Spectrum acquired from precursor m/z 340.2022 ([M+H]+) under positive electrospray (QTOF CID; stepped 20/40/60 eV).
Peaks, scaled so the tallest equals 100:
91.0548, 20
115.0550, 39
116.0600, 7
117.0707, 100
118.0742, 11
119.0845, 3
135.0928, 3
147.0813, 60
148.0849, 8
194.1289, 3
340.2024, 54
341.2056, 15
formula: C20H25N3O2
smiles: Cc1nn(Cc2cccc3c2CCOC3)c(C)c1C1CCCC(=O)N1
